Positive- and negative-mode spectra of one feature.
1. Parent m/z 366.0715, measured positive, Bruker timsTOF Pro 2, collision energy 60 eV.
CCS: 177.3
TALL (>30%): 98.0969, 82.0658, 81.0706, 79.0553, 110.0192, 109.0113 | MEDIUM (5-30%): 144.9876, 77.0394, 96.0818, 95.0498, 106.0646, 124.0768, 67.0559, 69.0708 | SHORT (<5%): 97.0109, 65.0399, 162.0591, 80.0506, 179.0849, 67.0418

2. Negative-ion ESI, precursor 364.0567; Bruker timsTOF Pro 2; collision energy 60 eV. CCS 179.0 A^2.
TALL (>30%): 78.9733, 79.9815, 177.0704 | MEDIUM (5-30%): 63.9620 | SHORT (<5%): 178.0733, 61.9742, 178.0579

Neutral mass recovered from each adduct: 365.0642 from 366.0715 as [M+H]+, 365.0640 from 364.0567 as [M-H]-.
{"formula": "C13H20ClN3O3S2", "fragments": "from the [M-H]- precursor, 177.0704 C6H13N2O2S-, 79.9815 H2NO2S-, 78.9733 HNO2S-, 63.9620 O2S-", "smiles": "C(CNC(=O)N1CCC(CS(N)(=O)=O)CC1)c1ccc(Cl)s1"}
